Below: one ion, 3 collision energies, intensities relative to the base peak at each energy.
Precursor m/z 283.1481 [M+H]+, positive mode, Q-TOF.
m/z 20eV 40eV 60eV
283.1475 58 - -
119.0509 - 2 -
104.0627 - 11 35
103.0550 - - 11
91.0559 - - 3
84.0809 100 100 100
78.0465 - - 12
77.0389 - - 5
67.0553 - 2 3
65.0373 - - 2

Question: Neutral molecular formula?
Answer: C14H22N2O2S
Question: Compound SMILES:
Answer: CS(=O)(=O)Cc1ccc(CNC2CCCNC2)cc1
